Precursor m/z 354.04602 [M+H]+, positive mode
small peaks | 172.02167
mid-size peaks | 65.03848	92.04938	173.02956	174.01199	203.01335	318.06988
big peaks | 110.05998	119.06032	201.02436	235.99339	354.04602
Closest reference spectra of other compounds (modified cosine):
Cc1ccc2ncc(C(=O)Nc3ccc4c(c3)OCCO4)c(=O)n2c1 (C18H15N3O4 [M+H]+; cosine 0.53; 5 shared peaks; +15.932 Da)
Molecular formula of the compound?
C18H12ClN3OS
Note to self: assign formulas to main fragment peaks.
318.06988 C18H12N3OS+; 92.04938 C6H6N+
Characteristic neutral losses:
ClH (hydrogen chloride) to 318.06988
Q: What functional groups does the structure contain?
benzene ring, pyridine, thiophene, pyrimidine, aryl chloride
Which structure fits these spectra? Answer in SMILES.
Cc1ccnc(-c2nc3scc(-c4ccccc4Cl)c3c(=O)[nH]2)c1
Instrument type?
Orbitrap ID-X
Collision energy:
merged NCE 20/60
